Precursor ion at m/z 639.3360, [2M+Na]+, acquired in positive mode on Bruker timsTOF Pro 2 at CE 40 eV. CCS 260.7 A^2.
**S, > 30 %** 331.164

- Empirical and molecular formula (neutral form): C16H24N2O4
- Ion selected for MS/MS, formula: C32H48N4NaO8+
